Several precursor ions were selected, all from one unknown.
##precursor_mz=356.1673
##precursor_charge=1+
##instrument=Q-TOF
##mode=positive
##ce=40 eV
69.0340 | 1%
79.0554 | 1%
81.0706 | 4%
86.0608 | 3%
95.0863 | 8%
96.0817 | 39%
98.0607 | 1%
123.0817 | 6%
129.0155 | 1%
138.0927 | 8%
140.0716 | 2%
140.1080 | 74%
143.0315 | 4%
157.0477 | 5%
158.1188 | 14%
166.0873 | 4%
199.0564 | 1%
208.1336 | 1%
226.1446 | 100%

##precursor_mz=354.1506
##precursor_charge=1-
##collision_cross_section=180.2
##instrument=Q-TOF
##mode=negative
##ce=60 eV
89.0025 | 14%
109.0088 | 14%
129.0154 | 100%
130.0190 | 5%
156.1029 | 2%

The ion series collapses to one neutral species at 355.1600 from 356.1673 as [M+H]+; 355.1579 from 354.1506 as [M-H]-.
Chemical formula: C18H23F2NO4
Can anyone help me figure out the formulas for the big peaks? from the [M-H]- precursor, 129.0154 C6H3F2O-, 89.0025 C6HO-
Q: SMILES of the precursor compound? O=C(O)CCC1CCCN(C(=O)CCCOc2ccc(F)cc2F)C1
